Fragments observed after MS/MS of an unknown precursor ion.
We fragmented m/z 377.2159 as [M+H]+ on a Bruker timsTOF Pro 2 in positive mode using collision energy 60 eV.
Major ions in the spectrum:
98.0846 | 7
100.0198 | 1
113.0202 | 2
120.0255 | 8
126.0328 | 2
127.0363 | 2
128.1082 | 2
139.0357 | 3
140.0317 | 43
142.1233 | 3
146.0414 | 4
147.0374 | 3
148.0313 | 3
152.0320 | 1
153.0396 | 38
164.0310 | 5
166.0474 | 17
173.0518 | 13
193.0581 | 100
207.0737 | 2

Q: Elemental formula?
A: C20H26F2N4O
Q: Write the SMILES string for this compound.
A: CC(C)(C)C(=O)N1CCCN(Cc2ccn(-c3c(F)cccc3F)n2)CC1
